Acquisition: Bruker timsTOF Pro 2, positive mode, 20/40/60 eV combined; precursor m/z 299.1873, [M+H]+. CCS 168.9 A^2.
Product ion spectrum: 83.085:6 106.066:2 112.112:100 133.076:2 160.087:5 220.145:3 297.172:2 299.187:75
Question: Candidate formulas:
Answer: C17H22N4O (+2.2 ppm), C13H27FO6 (+2.9 ppm), C16H27ClN2O (-3.9 ppm); 17 CHNOPSFCl formulas within 10 ppm
Question: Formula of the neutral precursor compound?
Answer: C17H22N4O
Question: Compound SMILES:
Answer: CC1CCC(C)N1CC(=O)Nc1c[nH]nc1-c1ccccc1
